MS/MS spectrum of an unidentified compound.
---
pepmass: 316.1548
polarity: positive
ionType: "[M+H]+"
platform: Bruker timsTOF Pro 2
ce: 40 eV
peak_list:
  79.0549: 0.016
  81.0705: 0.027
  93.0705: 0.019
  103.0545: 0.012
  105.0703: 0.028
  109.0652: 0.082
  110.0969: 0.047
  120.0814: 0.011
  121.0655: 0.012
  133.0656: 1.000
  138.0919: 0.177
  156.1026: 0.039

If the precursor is [M+H]+, then M = 316.1548 - 1.0073 = 315.1475 Da.
Against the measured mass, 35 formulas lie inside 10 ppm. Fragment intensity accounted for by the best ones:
C11H21N7O2S -0.7 ppm, 100%
C18H21NO4 +1.5 ppm, 100%
C14H17N7O2 +10.0 ppm, 100%
Fragment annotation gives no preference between C18H21NO4 and C14H17N7O2; C18H21NO4 is the formula (+1.5 ppm, RDBE 9).
Diagnostic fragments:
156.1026 C8H14NO2+, loss of C10H8O2
138.0919 C8H12NO+, loss of C10H10O3
133.0656 C9H9O+, loss of C9H13NO3
110.0969 C7H12N+, loss of C11H10O4
109.0652 C7H9O+, loss of C11H13NO3
Annotation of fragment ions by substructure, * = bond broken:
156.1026 *N1CCC2(CC1)CC2C(=O)O
133.0656 *Cc1ccc2c(c1)CCO2
110.0969 *C1CC12CCN(*)CC2
Conclusion: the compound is OC(=O)C1CC12CCN(C(=O)Cc1ccc3c(c1)CCO3)CC2, formula C18H21NO4.
